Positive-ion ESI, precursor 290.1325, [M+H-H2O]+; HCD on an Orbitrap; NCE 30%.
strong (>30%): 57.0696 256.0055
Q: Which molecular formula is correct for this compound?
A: C15H21N3O2S
Q: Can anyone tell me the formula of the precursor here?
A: C15H20N3OS+
